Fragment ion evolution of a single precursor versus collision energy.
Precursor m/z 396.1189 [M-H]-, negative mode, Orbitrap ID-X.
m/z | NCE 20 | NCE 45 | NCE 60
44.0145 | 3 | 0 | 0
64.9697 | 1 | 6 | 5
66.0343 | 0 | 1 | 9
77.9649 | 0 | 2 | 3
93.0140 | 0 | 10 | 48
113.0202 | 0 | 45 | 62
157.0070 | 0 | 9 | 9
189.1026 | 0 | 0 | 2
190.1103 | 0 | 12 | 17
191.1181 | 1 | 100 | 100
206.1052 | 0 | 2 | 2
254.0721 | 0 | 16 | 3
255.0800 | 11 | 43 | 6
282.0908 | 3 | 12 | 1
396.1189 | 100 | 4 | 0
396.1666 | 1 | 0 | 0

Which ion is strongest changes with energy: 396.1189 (C18H20F2N3O3S-) at the low end, 191.1181 (C11H15N2O-) at the high end.
{"fragments": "282.0908 C12H16N3O3S-; 255.0800 C11H15N2O3S-; 191.1181 C11H15N2O-; 190.1103 C11H14N2O-; 113.0202 C6H3F2-; 93.0140 C6H2F-", "formula": "C18H21F2N3O3S", "smiles": "CC(C)CN1CCn2cc(S(=O)(=O)NCc3ccc(F)cc3F)cc2C1=O"}
